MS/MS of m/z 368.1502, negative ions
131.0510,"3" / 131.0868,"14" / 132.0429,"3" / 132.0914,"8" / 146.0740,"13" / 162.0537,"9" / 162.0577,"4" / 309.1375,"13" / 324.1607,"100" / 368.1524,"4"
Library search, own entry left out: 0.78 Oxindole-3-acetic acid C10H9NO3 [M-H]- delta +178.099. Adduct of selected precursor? [M-H]-. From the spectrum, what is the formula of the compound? C21H23NO5. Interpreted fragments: 324.1607 C20H22NO3-, 146.0740 C10H10O-, 131.0868 C10H11-. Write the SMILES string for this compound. c1(OC)cc(CNC(=O)C2(c3ccc(C)c(OC)c3)CC2)ccc1C(=O)O. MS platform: Bruker timsTOF Pro 2. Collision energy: stepped 20/40/60 eV. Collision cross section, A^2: 197.4.
